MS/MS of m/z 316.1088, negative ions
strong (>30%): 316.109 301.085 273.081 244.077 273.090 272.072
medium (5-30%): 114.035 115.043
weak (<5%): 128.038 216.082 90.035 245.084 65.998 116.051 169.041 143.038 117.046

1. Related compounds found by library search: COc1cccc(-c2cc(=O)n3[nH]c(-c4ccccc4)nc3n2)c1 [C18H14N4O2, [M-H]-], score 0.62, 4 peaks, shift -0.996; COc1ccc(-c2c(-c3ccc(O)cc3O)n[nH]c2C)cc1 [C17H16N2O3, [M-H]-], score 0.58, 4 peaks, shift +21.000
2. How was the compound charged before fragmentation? [M-H]-
3. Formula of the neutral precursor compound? C19H15N3O2
4. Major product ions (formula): 301.085 C18H11N3O2-
5. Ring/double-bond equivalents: 14
6. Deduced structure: COc1cccc(-c2cc3nc(-c4ccccc4)cc(=O)n3[nH]2)c1
7. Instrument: Orbitrap ID-X, MSn scans merged into one pseudo-MS2
8. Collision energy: stepped or merged NCE 20/40/45/60
